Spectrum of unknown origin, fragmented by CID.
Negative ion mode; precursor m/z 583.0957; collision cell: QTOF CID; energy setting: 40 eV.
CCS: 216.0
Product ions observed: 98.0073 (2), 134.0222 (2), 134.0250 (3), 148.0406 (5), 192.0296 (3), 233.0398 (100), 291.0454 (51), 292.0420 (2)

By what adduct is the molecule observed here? [2M-H]-
Neutral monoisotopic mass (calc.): 292.0518
Which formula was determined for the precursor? C26H23N4O8S2-
Fragment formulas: 148.0406 C8H6NO2-, 134.0250 C7H4NO2-
Deduce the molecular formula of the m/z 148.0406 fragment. C8H6NO2-
Give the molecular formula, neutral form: C13H12N2O4S
rdbe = 9
Functional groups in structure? carboxylic acid, amide, benzene ring, thiazole
Candidate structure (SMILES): c1ccc(OCC(=O)O)cc1NC(=O)c1scnc1C
